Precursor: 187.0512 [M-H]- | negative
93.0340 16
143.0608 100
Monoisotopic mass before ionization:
188.0586
Formulas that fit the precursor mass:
C10H8N2O2 (-0.5 ppm), C7H12ClF3 (+2.7 ppm), C5H9ClN6 (+4.0 ppm)
Formula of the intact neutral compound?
C10H8N2O2
From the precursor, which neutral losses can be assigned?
CO2 (carbon dioxide) to 143.0608
Molecular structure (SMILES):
Nc1nccc2cc(C(=O)O)ccc12
Identified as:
1-aminoisoquinoline-6-carboxylic acid
Instrument:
Orbitrap ID-X
Collision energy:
NCE 30%
